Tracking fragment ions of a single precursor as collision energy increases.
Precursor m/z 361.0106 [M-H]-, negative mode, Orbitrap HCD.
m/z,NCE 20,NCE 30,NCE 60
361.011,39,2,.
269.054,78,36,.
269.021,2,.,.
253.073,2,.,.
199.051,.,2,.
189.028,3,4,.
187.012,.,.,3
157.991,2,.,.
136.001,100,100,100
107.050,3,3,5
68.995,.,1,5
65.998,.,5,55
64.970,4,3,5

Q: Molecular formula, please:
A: C13H9F3N2O5S
Q: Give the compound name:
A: N-[(FURAN-2-YL)METHYL]-5-[5-(TRIFLUOROMETHYL)-1,2-OXAZOL-3-YL]FURAN-2-SULFONAMIDE
Q: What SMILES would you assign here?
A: O=S(=O)(NCc1ccco1)c1ccc(-c2cc(C(F)(F)F)on2)o1
